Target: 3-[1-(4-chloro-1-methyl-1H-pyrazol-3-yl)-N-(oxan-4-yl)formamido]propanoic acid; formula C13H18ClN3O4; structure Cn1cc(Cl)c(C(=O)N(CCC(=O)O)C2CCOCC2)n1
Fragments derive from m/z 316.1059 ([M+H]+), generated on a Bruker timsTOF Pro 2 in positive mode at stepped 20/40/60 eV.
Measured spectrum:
HIGH [above 30% of base peak]: 143.0012 / 214.0381. MID [5-30%]: 160.0275 / 172.0279 / 232.0489 / 298.0955 / 316.1052. LOW [below 5%]: 85.0648 / 174.0436 / 256.0847.
CCS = 167.5
